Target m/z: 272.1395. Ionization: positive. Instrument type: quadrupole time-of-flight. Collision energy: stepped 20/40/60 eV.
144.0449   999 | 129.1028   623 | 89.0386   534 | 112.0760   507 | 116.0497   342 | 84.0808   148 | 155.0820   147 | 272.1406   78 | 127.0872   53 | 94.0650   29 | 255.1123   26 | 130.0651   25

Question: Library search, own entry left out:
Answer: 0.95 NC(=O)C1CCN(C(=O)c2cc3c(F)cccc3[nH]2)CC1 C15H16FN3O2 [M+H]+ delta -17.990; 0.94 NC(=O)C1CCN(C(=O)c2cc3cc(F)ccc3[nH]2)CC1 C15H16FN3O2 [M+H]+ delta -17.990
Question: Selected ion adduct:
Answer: [M+H]+
Question: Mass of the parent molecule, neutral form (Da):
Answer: 271.1321
Question: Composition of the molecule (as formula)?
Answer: C15H17N3O2
Question: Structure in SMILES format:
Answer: NC(=O)C1CCN(C(=O)c2cc3ccccc3[nH]2)CC1
Question: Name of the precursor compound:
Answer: 1-(1H-indole-2-carbonyl)piperidine-4-carboxamide
